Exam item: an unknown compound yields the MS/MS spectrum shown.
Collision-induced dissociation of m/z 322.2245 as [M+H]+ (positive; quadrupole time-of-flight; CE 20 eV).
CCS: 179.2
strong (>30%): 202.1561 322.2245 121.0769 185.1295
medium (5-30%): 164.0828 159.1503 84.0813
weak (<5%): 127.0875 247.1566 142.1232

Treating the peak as [M+H]+ leaves a neutral of 322.2245 - 1.0073 = 321.2172 Da.
Accurate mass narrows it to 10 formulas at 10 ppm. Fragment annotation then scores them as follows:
C13H28FN5O3 -1.2 ppm, 100%
C16H27N5O2 +2.3 ppm, 100%
C14H32N3O3P -2.8 ppm, 100%
C15H32ClN3O2 -3.4 ppm, 61%
C13H31N5O2S -8.2 ppm, 70%
Fragment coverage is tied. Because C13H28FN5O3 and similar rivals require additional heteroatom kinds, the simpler C16H27N5O2 is chosen (+2.3 ppm; RDBE 6).
Candidate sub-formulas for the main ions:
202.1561 C9H20N3O2+, loss of C7H8N2
185.1295 C9H17N2O2+, loss of C7H11N3
164.0828 C8H10N3O+, loss of C8H18N2O
159.1503 C8H19N2O+, loss of C8H9N3O
121.0769 C7H9N2+, loss of C9H19N3O2
So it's C1(N(C)CCO)CCN(C(=O)NC2CCCn3nccc32)C1C, which fits C16H27N5O2.
